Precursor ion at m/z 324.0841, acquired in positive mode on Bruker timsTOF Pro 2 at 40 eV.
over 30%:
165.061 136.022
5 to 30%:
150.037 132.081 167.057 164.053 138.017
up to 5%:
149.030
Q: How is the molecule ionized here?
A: [M+H]+
Q: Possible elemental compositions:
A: C7H19Cl2N5O5 (+1.5 ppm), C14H17N3O2S2 (+1.9 ppm), C22H10FNO (+6.8 ppm); 68 CHNOPSFCl formulas within 10 ppm
Q: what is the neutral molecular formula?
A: C14H17N3O2S2
Q: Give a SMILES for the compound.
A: Cc1nc(S(=O)(=O)N2CC(C)Sc3ccccc32)cn1C
Q: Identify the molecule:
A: 4-[(1,2-dimethyl-1H-imidazol-4-yl)sulfonyl]-2-methyl-3,4-dihydro-2H-1,4-benzothiazine
